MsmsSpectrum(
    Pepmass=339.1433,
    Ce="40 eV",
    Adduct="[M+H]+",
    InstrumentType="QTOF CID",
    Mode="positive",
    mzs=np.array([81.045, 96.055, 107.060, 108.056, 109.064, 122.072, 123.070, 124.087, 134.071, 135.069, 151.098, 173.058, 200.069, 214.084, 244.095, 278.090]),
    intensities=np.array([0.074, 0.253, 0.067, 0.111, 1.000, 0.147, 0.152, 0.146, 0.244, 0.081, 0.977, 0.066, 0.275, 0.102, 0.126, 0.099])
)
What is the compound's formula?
C16H17F3N4O
What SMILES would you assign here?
Nc1ccnc(CN2CCOC(c3ccc(C(F)(F)F)cc3)C2)n1
